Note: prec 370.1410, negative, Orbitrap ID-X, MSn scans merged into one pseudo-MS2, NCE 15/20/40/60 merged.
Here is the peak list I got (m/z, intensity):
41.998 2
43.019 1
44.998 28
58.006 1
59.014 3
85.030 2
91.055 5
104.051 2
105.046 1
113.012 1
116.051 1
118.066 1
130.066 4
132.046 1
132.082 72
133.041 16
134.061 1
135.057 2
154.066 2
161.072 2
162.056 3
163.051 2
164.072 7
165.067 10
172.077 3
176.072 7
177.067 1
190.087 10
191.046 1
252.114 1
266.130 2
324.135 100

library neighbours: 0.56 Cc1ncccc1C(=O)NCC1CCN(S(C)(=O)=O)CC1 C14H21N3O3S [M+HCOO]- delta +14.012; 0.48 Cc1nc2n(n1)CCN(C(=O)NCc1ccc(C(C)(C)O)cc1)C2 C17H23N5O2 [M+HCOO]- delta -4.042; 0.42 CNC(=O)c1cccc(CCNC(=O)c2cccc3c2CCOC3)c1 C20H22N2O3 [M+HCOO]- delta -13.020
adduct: [M+HCOO]-
candidate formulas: C18H19N3O3 (+0.5 ppm), C13H22F3N3OS (-2.4 ppm), C13H28ClN3S2 (+4.6 ppm); 19 CHNOPSFCl formulas within 5 ppm
formula: C18H19N3O3
fragments: 324.135 C18H18N3O3-; 190.087 C11H12NO2-; 176.072 C10H10NO2-; 164.072 C9H10NO2-; 133.041 C7H5N2O-; 132.082 C9H10N-; 130.066 C9H8N-; 91.055 C7H7-
groups: amide, lactam, benzene ring, pyridine, morpholine
smiles: O=C(NCc1ccccn1)C1COCC(=O)N1Cc1ccccc1
